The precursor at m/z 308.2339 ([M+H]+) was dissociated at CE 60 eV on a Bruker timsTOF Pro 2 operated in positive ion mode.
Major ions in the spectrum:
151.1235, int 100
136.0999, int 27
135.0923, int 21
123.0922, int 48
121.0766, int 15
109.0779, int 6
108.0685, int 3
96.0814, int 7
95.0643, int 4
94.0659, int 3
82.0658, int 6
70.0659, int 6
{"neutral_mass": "307.2260", "precursor_ion": "C17H30N3O2+", "fragments": "151.1235 C9H15N2+; 136.0999 C8H12N2+; 135.0923 C8H11N2+; 123.0922 C7H11N2+; 121.0766 C7H9N2+; 96.0814 C6H10N+; 82.0658 C5H8N+; 70.0659 C4H8N+", "formula": "C17H29N3O2", "rdbe": "5", "groups": "amide; methoxy; piperidine; pyrazole", "smiles": "CCc1nn(C)c(CC)c1CC(=O)N1CCCCC1COC", "name": "2-(3,5-diethyl-1-methyl-1H-pyrazol-4-yl)-1-[2-(methoxymethyl)piperidin-1-yl]ethan-1-one"}
